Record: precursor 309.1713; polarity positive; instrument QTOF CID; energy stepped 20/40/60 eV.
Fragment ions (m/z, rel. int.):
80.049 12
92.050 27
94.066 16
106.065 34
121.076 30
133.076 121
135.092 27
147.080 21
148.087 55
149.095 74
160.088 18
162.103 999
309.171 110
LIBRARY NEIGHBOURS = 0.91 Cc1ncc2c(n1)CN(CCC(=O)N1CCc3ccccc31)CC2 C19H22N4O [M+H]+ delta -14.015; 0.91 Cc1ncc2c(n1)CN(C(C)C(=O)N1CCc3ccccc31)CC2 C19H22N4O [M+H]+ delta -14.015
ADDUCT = [M+H]+
NEUTRAL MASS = 308.1637
CANDIDATE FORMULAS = C18H20N4O (+1.0 ppm), C15H29FOS2 (-1.2 ppm), C11H25N4O4P (+8.7 ppm); 24 CHNOPSFCl formulas within 10 ppm
FORMULA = C18H20N4O
FRAGMENTS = 162.103 C9H12N3+, 148.087 C8H10N3+, 133.076 C8H9N2+, 106.065 C7H8N+
SMILES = Cc1ncc2c(n1)CN(CC(=O)N1CCc3ccccc31)CC2
